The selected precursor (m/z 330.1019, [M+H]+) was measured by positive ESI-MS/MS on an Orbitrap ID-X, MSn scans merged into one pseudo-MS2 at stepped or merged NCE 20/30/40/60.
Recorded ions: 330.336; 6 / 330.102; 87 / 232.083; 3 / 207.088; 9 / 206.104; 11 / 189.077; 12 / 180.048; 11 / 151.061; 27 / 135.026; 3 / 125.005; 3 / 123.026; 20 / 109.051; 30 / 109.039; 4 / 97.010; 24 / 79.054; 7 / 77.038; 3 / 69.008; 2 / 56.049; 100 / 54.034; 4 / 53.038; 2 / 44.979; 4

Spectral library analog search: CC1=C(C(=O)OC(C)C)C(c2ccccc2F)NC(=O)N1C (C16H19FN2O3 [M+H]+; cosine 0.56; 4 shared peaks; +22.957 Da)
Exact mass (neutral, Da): 329.0946
Which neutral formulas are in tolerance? C15H15N5O2S (-0.1 ppm), C15H12F5N3 (-1.6 ppm), C12H22ClFNO4P (-3.9 ppm), C10H10F3N9O (-4.3 ppm), C12H21F2NO3S2 (+4.7 ppm); 29 CHNOPSFCl formulas within 5 ppm
Composition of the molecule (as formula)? C15H15N5O2S
Fragment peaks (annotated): 189.077 C9H9N4O+; 151.061 C6H7N4O+; 109.051 C4H5N4+; 97.010 C5H5S+; 56.049 C3H6N+
Predicted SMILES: c1(C)cc(OC2CN(C(=O)Cc3ccsc3)C2)n2ncnc2n1
